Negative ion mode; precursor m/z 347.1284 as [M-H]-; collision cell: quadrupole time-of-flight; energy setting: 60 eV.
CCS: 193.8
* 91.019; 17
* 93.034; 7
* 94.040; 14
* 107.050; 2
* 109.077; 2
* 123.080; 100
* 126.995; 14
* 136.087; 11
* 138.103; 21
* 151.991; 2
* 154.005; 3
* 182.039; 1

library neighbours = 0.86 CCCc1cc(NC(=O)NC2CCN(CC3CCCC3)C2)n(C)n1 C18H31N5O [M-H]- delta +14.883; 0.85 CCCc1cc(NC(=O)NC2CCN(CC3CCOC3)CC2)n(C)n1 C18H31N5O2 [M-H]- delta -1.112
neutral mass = 348.1353
candidate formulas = C17H21ClN4O2 (+1.1 ppm), C16H21N4O3P (+1.6 ppm), C12H21ClF4N4O (+4.8 ppm), C18H16N6O2 (+6.3 ppm); 81 CHNOPSFCl formulas within 10 ppm
formula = C17H21ClN4O2
fragments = 138.103 C7H12N3-; 136.087 C7H10N3-; 126.995 C6H4ClO-; 94.040 C4H4N3-; 91.019 C6H3O-
rdbe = 9
groups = urea; benzene ring; pyrazole; aryl chloride
name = 1-(8-chloro-3,4-dihydro-2H-1-benzopyran-4-yl)-3-(1-methyl-3-propyl-1H-pyrazol-5-yl)urea
smiles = CCCc1cc(NC(=O)NC2CCOc3c(Cl)cccc32)n(C)n1
